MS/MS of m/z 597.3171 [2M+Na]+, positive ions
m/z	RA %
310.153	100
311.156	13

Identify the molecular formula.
C16H21N3O2
Instrument:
Bruker timsTOF Pro 2
CE:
stepped 20/40/60 eV
CCS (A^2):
247.2
